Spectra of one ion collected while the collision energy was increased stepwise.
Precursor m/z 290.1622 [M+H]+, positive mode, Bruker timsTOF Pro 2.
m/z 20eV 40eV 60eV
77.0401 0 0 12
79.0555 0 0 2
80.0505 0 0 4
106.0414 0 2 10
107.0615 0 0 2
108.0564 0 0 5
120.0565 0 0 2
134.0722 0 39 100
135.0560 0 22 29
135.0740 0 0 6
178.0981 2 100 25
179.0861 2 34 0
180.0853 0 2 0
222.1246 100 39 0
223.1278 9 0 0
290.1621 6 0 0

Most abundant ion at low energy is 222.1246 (C11H16N3O2+); at high energy it is 134.0722 (C7H8N3+).
1. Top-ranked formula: C14H19N5O2
2. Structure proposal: CC1Cc2c(C(=O)NCCn3ccnc3)n[nH]c2C(C)O1
3. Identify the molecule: rac-(5R,7S)-N-[2-(1H-imidazol-1-yl)ethyl]-5,7-dimethyl-1H,4H,5H,7H-pyrano[3,4-c]pyrazole-3-carboxamide
